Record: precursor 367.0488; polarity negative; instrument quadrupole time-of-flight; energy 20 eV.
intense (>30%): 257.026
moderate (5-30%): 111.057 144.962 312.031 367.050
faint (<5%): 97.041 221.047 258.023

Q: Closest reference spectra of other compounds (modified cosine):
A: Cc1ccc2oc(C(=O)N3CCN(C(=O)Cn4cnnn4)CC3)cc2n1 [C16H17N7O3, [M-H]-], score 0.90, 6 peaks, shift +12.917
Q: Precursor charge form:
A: [M-H]-
Q: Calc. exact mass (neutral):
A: 368.0555
Q: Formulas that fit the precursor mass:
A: C14H14Cl2N6O2 (+1.5 ppm), C17H18ClO5P (-5.3 ppm), C11H14ClFN4O7 (+7.0 ppm); 174 CHNOPSFCl formulas within 10 ppm
Q: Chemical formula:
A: C14H14Cl2N6O2
Q: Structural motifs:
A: amide; benzene ring; piperazine; aryl chloride
Q: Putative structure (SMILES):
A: O=C(Cn1cnnn1)N1CCN(C(=O)c2ccc(Cl)cc2Cl)CC1
